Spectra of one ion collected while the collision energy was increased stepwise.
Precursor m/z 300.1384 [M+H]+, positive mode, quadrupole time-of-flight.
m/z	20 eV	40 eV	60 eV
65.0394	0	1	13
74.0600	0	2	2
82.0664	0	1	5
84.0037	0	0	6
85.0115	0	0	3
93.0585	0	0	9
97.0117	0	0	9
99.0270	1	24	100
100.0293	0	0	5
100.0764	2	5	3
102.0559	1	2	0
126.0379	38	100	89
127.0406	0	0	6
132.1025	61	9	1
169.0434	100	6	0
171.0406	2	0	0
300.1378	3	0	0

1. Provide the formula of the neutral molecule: C13H21N3O3S
2. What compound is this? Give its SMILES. CCc1cnc(CNC(=O)N2CCOC(COC)C2)s1
